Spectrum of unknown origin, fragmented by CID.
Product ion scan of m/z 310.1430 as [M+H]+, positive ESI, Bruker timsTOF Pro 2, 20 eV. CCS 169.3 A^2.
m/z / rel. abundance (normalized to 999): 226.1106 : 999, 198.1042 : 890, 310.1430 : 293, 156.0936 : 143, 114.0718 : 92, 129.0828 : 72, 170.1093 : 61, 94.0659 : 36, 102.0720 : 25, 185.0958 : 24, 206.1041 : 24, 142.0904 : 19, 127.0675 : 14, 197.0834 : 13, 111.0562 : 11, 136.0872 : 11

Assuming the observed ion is [M+H]+, M is 310.1430 - 1.0073 = 309.1357 Da.
The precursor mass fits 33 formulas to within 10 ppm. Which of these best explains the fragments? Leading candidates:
C13H20N5O2P +0.8 ppm, 95%
C12H16FN7O2 +2.5 ppm, 99%
C15H15N7O +6.2 ppm, 91%
C9H17F6N5 -10.0 ppm, 82%
The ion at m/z 114.0718 discriminates the candidates: C12H16FN7O2 gives C6H9FN+, while C13H20N5O2P offers no subformula.
We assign C12H16FN7O2, which fits the MS/MS peaks best (+2.5 ppm; RDBE = 8).
Annotated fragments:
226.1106 C9H13FN5O+, loss of C3H4N2O
198.1042 C9H13FN3O+, loss of C3H4N4O
170.1093 C8H13FN3+, loss of C4H4N4O2
156.0936 C7H11FN3+, loss of C5H6N4O2
129.0828 C6H10FN2+, loss of C6H7N5O2
114.0718 C6H9FN+, loss of C6H8N6O2
Pieces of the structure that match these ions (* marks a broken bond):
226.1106 *CN1CC(F)CC1CNC(=O)c1c[nH]nn1
198.1042 *CC1CC(F)CN1Cc1noc(C)n1
129.0828 *CN1CC(F)CC1CN*
114.0718 *CC1CC(F)CN1C*
Final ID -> o1nc(CN2CC(F)CC2CNC(=O)c2c[nH]nn2)nc1C | C12H16FN7O2
